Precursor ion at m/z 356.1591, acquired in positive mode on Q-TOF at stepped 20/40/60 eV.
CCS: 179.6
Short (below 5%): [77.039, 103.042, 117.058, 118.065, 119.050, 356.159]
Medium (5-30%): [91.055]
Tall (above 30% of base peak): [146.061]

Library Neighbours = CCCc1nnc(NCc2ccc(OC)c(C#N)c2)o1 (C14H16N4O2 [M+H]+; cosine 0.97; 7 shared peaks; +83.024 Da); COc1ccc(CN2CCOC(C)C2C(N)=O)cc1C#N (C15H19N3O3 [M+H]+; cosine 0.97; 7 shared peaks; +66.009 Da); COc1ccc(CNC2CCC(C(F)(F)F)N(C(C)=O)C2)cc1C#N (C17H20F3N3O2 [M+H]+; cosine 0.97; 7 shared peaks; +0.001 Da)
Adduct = [M+H]+
Neutral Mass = 355.1508
Formula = C17H20F3N3O2
Smiles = COc1ccc(CN2CC(NC(C)=O)CCC2C(F)(F)F)cc1C#N
